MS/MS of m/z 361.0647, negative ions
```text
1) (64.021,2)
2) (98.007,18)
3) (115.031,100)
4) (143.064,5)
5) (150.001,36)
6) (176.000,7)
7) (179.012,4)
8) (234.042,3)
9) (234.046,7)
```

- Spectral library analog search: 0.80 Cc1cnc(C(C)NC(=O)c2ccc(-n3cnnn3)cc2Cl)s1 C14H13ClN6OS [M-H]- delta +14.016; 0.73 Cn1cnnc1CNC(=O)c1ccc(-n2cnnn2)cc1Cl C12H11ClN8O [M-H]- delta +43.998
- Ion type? [M-H]-
- Predicted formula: C15H15ClN6OS
- Which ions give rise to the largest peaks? 179.012 C7H4ClN4-; 150.001 C7H4NOS-; 98.007 C4H4NS-
- Index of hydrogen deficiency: 11
- What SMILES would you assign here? c1(C(=O)NC(C)(C)c2ncc(C)s2)ccc(-n2cnnn2)cc1Cl
- Which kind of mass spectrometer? Bruker timsTOF Pro 2
- Energy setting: 40 eV
- Collision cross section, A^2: 186.5
